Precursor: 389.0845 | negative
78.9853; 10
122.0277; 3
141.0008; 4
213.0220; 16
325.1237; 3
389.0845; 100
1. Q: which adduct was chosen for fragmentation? [M-H]-
2. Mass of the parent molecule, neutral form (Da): 390.0919
3. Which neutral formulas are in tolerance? C15H22N2O6S2 (-0.4 ppm), C16H13ClF2N8 (-0.5 ppm), C13H22ClF3N4S2 (-2.2 ppm), C13H14ClF3N8O (-3.4 ppm), C20H19FO5S (-5.0 ppm); 93 CHNOPSFCl formulas within 5 ppm
4. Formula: C15H22N2O6S2
5. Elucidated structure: CCOC(=O)c1cccc(S(=O)(=O)N2CCCC(NS(C)(=O)=O)C2)c1
6. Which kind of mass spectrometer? Orbitrap ID-X
7. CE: NCE 20%
